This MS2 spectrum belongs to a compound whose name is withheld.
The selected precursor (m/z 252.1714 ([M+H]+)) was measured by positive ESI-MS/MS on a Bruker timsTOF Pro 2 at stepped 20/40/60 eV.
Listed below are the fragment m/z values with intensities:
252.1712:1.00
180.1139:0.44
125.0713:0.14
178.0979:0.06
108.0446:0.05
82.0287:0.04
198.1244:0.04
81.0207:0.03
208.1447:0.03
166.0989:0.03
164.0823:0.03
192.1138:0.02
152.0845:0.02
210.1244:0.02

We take [M+H]+, so the intact neutral weighs 252.1714 - 1.0073 = 251.1641 Da.
Within 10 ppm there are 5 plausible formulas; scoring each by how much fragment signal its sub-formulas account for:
C10H22FN3O3 -1.6 ppm, 5%
C13H21N3O2 +3.0 ppm, 92%
C8H22ClN7 +6.4 ppm, 51%
On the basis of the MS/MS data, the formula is C13H21N3O2 (+3.0 ppm; 5 rings and double bonds).
Top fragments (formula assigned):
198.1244 C9H16N3O2+, loss of C4H6
180.1139 C9H14N3O+, loss of C4H8O
178.0979 C9H12N3O+, loss of C4H10O
125.0713 C6H9N2O+, loss of C7H13NO
108.0446 C6H6NO+, loss of C7H16N2O
82.0287 C4H4NO+, loss of C9H18N2O
Answer: C13H21N3O2, CCC1CN(c2nc(C)nc(OC)c2C)CCO1
